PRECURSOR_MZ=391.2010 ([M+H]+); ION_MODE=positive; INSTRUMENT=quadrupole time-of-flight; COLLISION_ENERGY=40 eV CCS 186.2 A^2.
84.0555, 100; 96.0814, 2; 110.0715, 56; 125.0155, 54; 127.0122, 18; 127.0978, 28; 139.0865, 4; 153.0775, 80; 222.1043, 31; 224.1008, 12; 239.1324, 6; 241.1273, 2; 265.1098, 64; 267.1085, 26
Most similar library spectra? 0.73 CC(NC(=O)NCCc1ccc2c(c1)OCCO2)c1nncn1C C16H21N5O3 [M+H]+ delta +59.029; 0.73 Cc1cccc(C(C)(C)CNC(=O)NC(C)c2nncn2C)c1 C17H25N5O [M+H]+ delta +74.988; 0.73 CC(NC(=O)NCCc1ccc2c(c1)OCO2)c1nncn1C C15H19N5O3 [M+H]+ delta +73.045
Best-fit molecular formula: C19H27ClN6O
Assign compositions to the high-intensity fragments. 265.1098 C14H18ClN2O+; 153.0775 C6H9N4O+; 84.0555 C3H6N3+
Write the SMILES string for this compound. CC(NC(=O)NCC1CCN(Cc2ccccc2Cl)CC1)c1nncn1C
